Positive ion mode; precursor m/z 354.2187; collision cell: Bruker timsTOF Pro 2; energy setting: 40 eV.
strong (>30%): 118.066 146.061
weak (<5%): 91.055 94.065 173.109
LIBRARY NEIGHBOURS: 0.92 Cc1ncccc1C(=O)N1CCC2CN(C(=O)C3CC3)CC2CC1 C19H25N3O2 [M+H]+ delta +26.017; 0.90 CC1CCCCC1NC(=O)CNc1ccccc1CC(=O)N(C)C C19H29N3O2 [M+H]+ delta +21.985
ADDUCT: [M+H]+
NEUTRAL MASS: 353.2103
CANDIDATE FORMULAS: C16H30F3N3S (+0.5 ppm), C21H27N3O2 (+3.1 ppm), C16H27F4N3O (+6.8 ppm), C18H28F5N (-7.8 ppm), C14H32N3O5P (+9.8 ppm); 30 CHNOPSFCl formulas within 10 ppm
FORMULA: C21H27N3O2
DIAGNOSTIC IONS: 91.055 = benzyl/tropylium
SMILES: CC(C)N(C(=O)CNc1ccccc1CC(=O)N(C)C)c1ccccc1
